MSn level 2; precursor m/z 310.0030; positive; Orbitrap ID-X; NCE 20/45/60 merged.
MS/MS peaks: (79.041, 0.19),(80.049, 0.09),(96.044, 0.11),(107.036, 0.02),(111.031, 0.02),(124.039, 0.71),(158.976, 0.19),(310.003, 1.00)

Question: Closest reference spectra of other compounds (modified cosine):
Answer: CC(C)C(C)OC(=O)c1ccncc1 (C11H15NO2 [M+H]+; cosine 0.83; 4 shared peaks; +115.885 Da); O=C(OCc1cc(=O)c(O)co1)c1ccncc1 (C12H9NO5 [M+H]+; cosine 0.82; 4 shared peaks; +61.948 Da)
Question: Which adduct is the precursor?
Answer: [M+H]+
Question: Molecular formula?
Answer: C14H9Cl2NO3
Question: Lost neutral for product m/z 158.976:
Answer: C7H5NO3
Question: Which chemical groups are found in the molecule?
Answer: ester; ketone; benzene ring; pyridine; aryl chloride
Question: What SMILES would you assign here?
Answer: c1cc(C(=O)OCC(=O)c2ccc(Cl)c(Cl)c2)ccn1
